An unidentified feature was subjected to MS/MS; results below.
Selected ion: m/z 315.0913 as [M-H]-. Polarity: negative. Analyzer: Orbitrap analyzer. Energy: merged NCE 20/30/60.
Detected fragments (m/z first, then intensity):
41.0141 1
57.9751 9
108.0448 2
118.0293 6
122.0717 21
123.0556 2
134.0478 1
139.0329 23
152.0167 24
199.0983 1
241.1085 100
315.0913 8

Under [M-H]-, neutral M equals 315.0913 + 1.0073 = 316.0986 Da.
There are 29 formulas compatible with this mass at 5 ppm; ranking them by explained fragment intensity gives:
C15H16N4O2S -2.6 ppm, 100%
C10H17ClN8S +0.1 ppm, 97%
C10H16F4N4OS +1.5 ppm, 97%
C7H18ClFN8OS -3.5 ppm, 84%
C8H21N4O5PS +4.9 ppm, 84%
C15H16N4O2S (-2.6 ppm, RDBE 10) gives the best fit to the product ions.
My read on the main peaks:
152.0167 C7H6NOS-, loss of C8H9N3O
139.0329 C6H7N2S-, loss of C9H8N2O2
118.0293 C7H4NO-, loss of C8H11N3OS
57.9751 CNS-, loss of C14H15N3O2
These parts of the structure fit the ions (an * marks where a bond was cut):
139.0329 *Sc1nc(C)cc(C)n1
118.0293 *c1oc(C)c(C)c1C#N
Solution: N-(3-cyano-4,5-dimethyl-2-furyl)-2-[(4,6-dimethyl-2-pyrimidinyl)sulfanyl]acetamide (C15H16N4O2S), SMILES Cc1cc(C)nc(SCC(=O)Nc2oc(C)c(C)c2C#N)n1.
